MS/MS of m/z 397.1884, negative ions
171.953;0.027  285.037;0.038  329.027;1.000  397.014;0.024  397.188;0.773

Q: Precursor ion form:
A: [M-H]-
Q: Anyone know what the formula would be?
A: C21H26N4O4
Q: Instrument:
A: Orbitrap ID-X
Q: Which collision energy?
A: NCE 20%
